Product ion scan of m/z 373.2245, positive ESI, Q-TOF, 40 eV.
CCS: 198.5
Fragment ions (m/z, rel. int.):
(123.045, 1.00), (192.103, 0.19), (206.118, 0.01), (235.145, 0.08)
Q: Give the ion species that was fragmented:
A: [M+H]+
Q: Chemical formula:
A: C20H28N4O3
Q: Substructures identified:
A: amide, tertiary amine, piperidine, furan
Q: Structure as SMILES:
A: Cc1cc(C(=O)NC2CCN(Cc3nc(C4CCCC4)no3)CC2)c(C)o1
